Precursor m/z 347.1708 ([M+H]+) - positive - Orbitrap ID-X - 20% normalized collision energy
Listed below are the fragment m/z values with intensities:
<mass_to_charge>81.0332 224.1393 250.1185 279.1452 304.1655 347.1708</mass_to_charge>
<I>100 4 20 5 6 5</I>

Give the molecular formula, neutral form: C17H22N4O4
In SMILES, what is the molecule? C(NC(=O)N1CCCC(OCc2nc(C3CC3)no2)C1)c1ccco1
Assigned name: 3-[(3-CYCLOPROPYL-1,2,4-OXADIAZOL-5-YL)METHOXY]-N-[(FURAN-2-YL)METHYL]PIPERIDINE-1-CARBOXAMIDE
